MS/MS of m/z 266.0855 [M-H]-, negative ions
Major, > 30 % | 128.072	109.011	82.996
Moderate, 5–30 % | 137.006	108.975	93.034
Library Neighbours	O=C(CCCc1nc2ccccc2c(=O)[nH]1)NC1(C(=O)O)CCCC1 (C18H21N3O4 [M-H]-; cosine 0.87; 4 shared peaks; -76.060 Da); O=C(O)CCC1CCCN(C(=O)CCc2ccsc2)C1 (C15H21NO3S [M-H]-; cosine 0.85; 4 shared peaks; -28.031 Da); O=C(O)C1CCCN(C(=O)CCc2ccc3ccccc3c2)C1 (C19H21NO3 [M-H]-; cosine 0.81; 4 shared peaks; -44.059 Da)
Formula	C13H17NO3S
Precursor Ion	C13H16NO3S-
Fragments	137.006 C7H5OS-, 128.072 C6H10NO2-, 109.011 C6H5S-, 93.034 C6H5O-, 82.996 C4H3S-
Smiles	O=C(O)C1CCCCN1C(=O)CCc1ccsc1
Instrument	Bruker timsTOF Pro 2
Collision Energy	60 eV
Ccs	164.2
